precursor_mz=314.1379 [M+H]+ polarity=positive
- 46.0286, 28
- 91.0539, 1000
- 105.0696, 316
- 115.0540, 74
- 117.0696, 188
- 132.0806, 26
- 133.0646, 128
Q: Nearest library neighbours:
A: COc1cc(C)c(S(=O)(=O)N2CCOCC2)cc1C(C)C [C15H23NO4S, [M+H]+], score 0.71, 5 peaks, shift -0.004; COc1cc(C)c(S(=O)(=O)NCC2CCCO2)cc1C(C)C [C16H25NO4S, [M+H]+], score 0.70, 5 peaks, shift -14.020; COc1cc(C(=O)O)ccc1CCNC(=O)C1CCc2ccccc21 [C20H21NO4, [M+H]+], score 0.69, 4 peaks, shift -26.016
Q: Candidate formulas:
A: C8H17F2N7O4 (-1.2 ppm), C13H19F4NO3 (+1.7 ppm), C13H28ClNOS2 (+1.7 ppm), C11H16FN7O3 (+2.4 ppm), C18H19NO4 (-2.5 ppm); 18 CHNOPSFCl formulas within 5 ppm
Q: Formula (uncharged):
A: C18H19NO4
Q: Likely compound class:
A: Phenylpropanoids and polyketides > Phenylpropanoic acids
Q: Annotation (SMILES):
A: O=C(O)C(Cc1ccccc1)CN(O)C(=O)Cc1ccccc1
Q: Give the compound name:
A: CPA inhibitor
Q: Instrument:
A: Orbitrap ID-X
Q: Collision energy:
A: 60% (normalized)
